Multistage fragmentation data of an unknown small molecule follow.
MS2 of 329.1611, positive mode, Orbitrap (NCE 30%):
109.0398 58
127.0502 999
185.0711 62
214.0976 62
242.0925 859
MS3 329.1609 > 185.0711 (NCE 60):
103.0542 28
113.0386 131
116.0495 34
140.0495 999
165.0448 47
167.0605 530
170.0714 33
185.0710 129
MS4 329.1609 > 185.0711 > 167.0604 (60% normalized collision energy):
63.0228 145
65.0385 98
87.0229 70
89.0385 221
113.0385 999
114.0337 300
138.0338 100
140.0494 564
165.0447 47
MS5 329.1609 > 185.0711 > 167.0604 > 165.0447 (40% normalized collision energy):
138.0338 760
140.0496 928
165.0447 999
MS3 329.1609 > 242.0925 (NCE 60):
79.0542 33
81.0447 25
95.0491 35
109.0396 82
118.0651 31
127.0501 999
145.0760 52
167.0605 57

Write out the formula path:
C17H21N4O3+ -(C6H12N2O2)-> C11H9N2O+ -(H2O)-> C11H7N2+ -(H2)-> C11H5N2+
C17H21N4O3+ -(C4H9NO)-> C13H12N3O2+
Question: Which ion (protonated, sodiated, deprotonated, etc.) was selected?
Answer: [M+H]+
Question: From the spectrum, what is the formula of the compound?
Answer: C17H20N4O3
Question: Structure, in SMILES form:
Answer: Cc1ccc(NC(=O)c2cn(C)cn2)cc1C(=O)N1CCOCC1
